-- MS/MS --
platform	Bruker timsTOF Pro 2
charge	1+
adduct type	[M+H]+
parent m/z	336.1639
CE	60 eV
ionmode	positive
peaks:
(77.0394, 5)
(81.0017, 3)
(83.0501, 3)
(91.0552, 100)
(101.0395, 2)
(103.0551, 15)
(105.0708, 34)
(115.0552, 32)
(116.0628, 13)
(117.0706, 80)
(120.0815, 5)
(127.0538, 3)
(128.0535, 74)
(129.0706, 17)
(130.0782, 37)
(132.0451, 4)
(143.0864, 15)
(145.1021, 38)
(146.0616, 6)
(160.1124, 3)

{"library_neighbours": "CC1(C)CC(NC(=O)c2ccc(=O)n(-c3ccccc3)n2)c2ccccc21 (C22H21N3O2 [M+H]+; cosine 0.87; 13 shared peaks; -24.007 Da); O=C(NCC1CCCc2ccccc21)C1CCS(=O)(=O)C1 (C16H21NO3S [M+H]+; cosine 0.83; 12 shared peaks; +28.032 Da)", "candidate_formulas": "C12H24F3NO6 (+3.1 ppm), C18H25NO3S (+3.3 ppm), C16H27F2NS2 (+4.0 ppm); 34 CHNOPSFCl formulas within 10 ppm", "formula": "C18H25NO3S", "rdbe": "7", "smiles": "c1cccc(C2CC(C)N(C(=O)CC3(CS(C)(=O)=O)CC3)C2)c1"}
